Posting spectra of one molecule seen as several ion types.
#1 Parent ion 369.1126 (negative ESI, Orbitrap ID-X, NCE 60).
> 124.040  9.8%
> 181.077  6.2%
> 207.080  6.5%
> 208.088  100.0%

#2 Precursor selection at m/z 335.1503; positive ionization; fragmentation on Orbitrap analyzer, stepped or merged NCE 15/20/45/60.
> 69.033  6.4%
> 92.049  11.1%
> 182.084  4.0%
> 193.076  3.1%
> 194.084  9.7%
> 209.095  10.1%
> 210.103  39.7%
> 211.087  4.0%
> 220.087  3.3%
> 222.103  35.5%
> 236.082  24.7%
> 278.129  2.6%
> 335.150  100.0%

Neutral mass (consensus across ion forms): 334.1432 from 369.1126 as [M+Cl]-, 334.1430 from 335.1503 as [M+H]+
1. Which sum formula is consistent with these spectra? C19H18N4O2
2. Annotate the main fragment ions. from the [M+Cl]- precursor, 208.088 C13H10N3-, 124.040 C6H6NO2-
3. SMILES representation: O=C(CNC(=O)C1CC1)Nc1ccc(-n2cnc3ccccc32)cc1
